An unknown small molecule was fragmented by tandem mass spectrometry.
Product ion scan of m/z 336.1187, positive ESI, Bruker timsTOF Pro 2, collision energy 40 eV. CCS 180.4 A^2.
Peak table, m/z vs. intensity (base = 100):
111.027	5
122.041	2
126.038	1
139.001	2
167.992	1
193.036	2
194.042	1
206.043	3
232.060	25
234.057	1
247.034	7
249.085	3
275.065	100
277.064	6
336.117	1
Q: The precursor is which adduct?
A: [M+H]+
Q: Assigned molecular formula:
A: C16H18FN3O2S
Q: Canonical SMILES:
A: O=C(NCCO)NC1CCCc2nc(-c3ccc(F)cc3)sc21
